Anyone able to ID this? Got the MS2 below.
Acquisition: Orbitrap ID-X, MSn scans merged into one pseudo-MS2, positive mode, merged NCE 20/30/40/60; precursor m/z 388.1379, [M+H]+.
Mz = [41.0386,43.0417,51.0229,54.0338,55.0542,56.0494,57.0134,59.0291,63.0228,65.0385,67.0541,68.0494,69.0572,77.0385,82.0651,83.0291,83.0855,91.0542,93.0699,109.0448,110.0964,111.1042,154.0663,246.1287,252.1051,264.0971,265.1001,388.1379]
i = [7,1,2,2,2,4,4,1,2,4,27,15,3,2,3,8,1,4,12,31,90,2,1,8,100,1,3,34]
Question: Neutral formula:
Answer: C21H22FNO3S
Question: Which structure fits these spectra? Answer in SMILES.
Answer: O=C(Cc1ccc(F)cc1)N1C2CCC1CC(S(=O)(=O)c1ccccc1)C2
